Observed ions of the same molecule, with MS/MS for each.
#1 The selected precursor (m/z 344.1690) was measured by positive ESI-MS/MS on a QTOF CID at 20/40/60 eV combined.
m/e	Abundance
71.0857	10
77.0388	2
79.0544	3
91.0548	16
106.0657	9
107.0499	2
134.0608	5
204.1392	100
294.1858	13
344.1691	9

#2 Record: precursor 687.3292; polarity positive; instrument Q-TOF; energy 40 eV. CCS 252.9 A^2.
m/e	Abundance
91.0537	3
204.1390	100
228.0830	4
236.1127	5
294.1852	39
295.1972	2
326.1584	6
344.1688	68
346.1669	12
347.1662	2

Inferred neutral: 343.1617 from 344.1690 as [M+H]+, 343.1610 from 687.3292 as [2M+H]+
1. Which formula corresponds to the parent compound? C20H25NO2S
2. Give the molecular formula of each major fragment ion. from the [2M+H]+ precursor, 344.1688 C20H26NO2S+; 326.1584 C20H24NOS+; 228.0830 C14H14NS+; 204.1390 C13H18NO+; 91.0537 C7H7+
3. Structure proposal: CCC(C)(C)C(=O)Nc1cccc(CS(=O)Cc2ccccc2)c1
